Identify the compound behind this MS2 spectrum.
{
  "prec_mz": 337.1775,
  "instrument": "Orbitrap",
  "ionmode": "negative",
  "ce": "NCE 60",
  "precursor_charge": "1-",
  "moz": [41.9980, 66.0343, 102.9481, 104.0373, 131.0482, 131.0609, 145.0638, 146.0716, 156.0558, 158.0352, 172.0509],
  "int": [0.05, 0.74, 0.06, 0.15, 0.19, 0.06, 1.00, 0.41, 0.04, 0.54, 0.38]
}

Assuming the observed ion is [M-H]-, M is 337.1775 + 1.0073 = 338.1848 Da.
How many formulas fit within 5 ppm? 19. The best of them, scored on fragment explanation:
C13H22F4N6 +1.7 ppm, 57%
C10H23F5N6O -1.7 ppm, 33%
C18H22N6O -2.2 ppm, 98%
C10H24ClFN10 -3.0 ppm, 83%
Peak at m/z 41.9980: consistent with CNO- from C18H22N6O, impossible for C10H24ClFN10.
On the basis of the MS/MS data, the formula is C18H22N6O (-2.2 ppm; 11 rings and double bonds).
Product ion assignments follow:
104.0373 C6H4N2-, loss of C12H17N4O
66.0343 C4H4N-, loss of C14H17N5O
41.9980 CNO-, loss of C17H21N5; cyanate
Substructure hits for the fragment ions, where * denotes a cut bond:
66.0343 *n1cccc1
Structure: Cc1nnnn1-c1cccc(NC(=O)C(CC(C)C)n2cccc2)c1 (C18H22N6O).
